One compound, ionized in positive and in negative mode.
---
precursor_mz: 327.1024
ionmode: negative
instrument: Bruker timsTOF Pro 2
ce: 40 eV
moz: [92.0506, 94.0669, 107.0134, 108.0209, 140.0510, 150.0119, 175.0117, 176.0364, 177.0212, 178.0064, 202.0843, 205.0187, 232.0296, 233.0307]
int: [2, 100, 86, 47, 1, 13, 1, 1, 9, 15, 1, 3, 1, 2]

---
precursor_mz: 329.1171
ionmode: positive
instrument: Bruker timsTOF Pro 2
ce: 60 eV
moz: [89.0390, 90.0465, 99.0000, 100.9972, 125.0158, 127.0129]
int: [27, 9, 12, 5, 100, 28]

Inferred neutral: 328.1097 from 327.1024 as [M-H]-, 328.1098 from 329.1171 as [M+H]+
formula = C17H17ClN4O
fragments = from the [M+H]+ precursor, 125.0158 C7H6Cl+; 90.0465 C7H6+; 89.0390 C7H5+
smiles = CC1CC(C#N)(C(=O)Nc2cnn(Cc3ccc(Cl)cc3)c2)C1
